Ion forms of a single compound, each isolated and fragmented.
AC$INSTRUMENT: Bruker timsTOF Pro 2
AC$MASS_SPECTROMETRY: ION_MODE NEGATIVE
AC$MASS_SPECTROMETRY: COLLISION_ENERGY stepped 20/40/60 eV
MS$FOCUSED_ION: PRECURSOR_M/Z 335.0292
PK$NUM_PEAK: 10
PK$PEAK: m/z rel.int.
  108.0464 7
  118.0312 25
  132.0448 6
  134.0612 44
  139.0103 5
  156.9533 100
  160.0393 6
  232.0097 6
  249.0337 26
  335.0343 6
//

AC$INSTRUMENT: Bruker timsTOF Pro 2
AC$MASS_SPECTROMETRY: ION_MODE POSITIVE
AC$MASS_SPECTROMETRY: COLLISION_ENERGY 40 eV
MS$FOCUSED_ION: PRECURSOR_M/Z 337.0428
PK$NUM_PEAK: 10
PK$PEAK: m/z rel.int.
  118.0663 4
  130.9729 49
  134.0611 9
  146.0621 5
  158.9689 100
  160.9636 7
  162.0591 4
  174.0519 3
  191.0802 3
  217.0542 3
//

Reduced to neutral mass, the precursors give 336.0365 from 335.0292 as [M-H]-; 336.0355 from 337.0428 as [M+H]+.
Q: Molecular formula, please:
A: C13H12N4O3S2
Q: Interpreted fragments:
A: from the [M+H]+ precursor, 158.9689 C4H3N2OS2+, 134.0611 C8H8NO+, 130.9729 C3H3N2S2+, 118.0663 C8H8N+
Q: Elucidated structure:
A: NC(=O)C1CN(C(=O)CSc2nncs2)c2ccccc2O1
